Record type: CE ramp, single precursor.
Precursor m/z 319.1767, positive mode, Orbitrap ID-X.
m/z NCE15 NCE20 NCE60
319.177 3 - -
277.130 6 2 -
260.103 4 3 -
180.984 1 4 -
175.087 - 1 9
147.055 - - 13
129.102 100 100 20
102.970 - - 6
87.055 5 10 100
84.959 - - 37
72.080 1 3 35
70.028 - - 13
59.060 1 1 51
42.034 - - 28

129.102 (C6H13N2O+) rules the low-energy spectrum, and 87.055 (C3H7N2O+) rules the high-energy one.
1. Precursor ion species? [M+H]+
2. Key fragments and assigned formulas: 147.055 C8H7N2O+, 129.102 C6H13N2O+, 87.055 C3H7N2O+, 72.080 C4H10N+, 70.028 C3H4NO+, 59.060 C2H7N2+, 42.034 C2H4N+
3. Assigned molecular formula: C16H22N4O3
4. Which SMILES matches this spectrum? CCOc1ccc(-c2noc(CN(CC(N)=O)C(C)C)n2)cc1
